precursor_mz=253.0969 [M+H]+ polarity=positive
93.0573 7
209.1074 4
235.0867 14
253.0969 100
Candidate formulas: C15H12N2O2 (-1.0 ppm), C7H16N4O4S (+1.6 ppm), C9H18Cl2N4 (-4.9 ppm); 11 CHNOPSFCl formulas within 5 ppm
Provide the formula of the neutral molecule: C15H12N2O2
Identify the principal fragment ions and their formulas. 235.0867 C15H11N2O+; 209.1074 C14H13N2+; 93.0573 C6H7N+
Note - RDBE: 11
Any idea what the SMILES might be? O=C(O)c1cc2ccccc2n1Cc1ccncc1
Instrument: Orbitrap ID-X
Collision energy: 20% (normalized)
